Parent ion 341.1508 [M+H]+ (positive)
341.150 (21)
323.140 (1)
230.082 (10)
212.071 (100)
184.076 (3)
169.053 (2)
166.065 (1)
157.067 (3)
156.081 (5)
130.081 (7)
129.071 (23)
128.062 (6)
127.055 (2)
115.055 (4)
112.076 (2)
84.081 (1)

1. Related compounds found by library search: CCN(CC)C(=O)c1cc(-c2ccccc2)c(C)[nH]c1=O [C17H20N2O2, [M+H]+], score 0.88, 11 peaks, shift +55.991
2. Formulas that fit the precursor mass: C15H27F2O2PS (-0.6 ppm), C19H20N2O4 (+3.6 ppm), C16H24ClF3O2 (+5.4 ppm), C16H21F5O2 (-7.8 ppm), C10H19F3N8S (+8.7 ppm); 61 CHNOPSFCl formulas within 10 ppm
3. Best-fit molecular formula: C19H20N2O4
4. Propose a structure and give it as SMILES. Cc1[nH]c(=O)c(C(=O)N2CCCC(C(=O)O)C2)cc1-c1ccccc1
5. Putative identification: 1-(6-methyl-2-oxo-5-phenyl-1,2-dihydropyridine-3-carbonyl)piperidine-3-carboxylic acid
6. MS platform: Bruker timsTOF Pro 2
7. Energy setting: 20/40/60 eV combined
8. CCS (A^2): 179.7
